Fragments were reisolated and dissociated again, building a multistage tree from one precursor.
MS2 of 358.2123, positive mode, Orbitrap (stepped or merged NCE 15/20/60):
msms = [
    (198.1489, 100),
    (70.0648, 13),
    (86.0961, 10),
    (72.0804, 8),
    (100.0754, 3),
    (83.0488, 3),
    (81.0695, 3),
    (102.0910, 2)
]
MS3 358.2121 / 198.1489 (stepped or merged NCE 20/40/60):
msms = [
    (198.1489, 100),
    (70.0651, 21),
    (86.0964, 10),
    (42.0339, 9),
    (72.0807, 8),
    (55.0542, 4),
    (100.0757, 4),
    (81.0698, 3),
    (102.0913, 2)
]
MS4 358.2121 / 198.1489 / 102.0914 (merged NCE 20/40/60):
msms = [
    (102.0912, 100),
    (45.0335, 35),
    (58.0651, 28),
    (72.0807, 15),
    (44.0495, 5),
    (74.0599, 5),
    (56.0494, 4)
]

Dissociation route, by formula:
C20H28N3O3+, minus C9H8N2O gives C11H20NO2+, minus C6H8O gives C5H12NO+
adduct	[M+H]+
formula	C20H27N3O3
smiles	Cc1ccccc1-c1noc(C(C)N2CCOCC3(CCOCC3)C2)n1
